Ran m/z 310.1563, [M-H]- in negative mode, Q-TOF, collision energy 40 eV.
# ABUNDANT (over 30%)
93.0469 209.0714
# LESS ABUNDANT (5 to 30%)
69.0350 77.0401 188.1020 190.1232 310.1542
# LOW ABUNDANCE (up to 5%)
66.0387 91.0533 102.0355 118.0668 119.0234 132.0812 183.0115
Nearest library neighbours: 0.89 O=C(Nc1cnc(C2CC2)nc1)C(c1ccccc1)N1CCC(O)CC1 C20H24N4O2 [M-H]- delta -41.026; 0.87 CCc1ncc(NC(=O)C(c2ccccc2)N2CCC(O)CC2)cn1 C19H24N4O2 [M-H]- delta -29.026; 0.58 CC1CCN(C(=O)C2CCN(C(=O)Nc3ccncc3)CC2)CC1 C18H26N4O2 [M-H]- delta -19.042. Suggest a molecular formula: C18H21N3O2. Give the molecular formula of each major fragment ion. 209.0714 C13H9N2O-; 190.1232 C12H16NO-; 132.0812 C9H10N-; 118.0668 C8H8N-; 102.0355 C7H4N-; 93.0469 C5H5N2-; 77.0401 C6H5-; 69.0350 C4H5O-. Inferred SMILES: C(=O)(Nc1cccnc1)C(c1ccccc1)N1CCC(O)CC1.
